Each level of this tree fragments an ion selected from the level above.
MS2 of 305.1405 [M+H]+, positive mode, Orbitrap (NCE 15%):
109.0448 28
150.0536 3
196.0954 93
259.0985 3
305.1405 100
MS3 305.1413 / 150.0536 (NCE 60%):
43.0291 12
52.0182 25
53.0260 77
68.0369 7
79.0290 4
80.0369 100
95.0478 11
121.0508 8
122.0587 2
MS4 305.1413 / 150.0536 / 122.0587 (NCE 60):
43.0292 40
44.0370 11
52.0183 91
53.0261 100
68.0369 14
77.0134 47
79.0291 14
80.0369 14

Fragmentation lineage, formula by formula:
C15H18FN4O2+, minus C9H12FO gives C6H6N4O+, minus CO gives C5H6N4+
FORMULA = C15H17FN4O2
SMILES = CCOC(=O)Nc1ccc(NCc2ccc(F)cc2)nc1N
NAME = Flupirtine
